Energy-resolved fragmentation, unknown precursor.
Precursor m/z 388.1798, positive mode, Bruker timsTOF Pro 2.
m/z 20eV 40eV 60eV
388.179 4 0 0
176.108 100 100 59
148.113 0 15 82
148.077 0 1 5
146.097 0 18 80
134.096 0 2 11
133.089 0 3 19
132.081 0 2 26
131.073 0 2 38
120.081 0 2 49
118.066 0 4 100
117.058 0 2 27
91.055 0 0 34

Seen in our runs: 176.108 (C11H14NO+) tops the low-energy scan, 118.066 (C8H8N+) tops the high-energy scan.
Precursor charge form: [M+H]+
Which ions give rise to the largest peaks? 176.108 C11H14NO+; 148.113 C10H14N+; 146.097 C10H12N+; 134.096 C9H12N+; 133.089 C9H11N+; 132.081 C9H10N+; 131.073 C9H9N+; 120.081 C8H10N+
What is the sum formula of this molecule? C21H26ClN3O2
Propose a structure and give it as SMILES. CN(CCC(=O)Nc1cccc(Cl)c1)Cc1ccccc1N1CCOCC1
